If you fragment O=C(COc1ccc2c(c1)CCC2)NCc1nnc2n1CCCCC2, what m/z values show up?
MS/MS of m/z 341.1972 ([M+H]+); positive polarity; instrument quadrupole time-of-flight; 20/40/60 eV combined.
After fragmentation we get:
341.1978 (1.00) 150.1033 (0.58) 165.1143 (0.39) 179.1299 (0.10) 167.1296 (0.09) 178.0980 (0.07) 138.1027 (0.07) 117.0703 (0.06) 96.0558 (0.06) 91.0545 (0.05) 147.0812 (0.05) 115.0546 (0.04) 136.0875 (0.04) 313.2024 (0.04) 177.0904 (0.04) 208.1326 (0.04) 96.0811 (0.04) 119.0860 (0.04) 122.0718 (0.02)
